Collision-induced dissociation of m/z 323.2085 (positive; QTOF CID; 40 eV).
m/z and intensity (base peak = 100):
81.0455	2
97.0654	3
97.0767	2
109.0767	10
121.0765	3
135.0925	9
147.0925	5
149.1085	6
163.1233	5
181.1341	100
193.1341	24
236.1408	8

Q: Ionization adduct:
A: [M+H]+
Q: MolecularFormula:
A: C16H26N4O3
Q: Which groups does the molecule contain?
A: urea, pyrazole
Q: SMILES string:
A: c1(C2OCCCC2CNC(=O)NC2CCOC2)ccnn1CC
